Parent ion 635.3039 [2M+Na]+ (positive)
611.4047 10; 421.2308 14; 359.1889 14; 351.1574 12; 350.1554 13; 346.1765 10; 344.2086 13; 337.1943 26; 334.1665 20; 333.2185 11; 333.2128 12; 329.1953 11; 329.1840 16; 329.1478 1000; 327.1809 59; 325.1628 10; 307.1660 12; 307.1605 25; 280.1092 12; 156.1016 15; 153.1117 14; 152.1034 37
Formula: C16H22N2O4
Precursor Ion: C32H44N4NaO8+
Fragments: 329.1478 C16H22N2NaO4+
Smiles: C1(OC)CCC(C)N(C(=O)NCc2cccc(C(=O)O)c2)C1
Instrument: Bruker timsTOF Pro 2
Collision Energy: stepped 20/40/60 eV
Ccs: 243.6
